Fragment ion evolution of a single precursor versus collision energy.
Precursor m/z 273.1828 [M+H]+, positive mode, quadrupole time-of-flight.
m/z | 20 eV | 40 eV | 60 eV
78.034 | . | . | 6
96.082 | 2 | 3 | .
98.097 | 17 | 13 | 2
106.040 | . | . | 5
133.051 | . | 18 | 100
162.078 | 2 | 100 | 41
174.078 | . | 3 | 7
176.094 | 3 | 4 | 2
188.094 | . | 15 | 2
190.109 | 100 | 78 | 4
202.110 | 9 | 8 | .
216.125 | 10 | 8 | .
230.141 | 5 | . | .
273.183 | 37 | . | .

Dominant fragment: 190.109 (C9H12N5+) at low energy, 133.051 (C6H5N4+) at high energy.
Fragments: 216.125 C11H14N5+; 190.109 C9H12N5+; 188.094 C9H10N5+; 162.078 C7H8N5+; 133.051 C6H5N4+; 98.097 C6H12N+
Formula: C14H20N6
Smiles: Cn1ncc2c(N3CCCN(C4CC4)CC3)ncnc21
Name: 1-cyclopropyl-4-{1-methyl-1H-pyrazolo[3,4-d]pyrimidin-4-yl}-1,4-diazepane
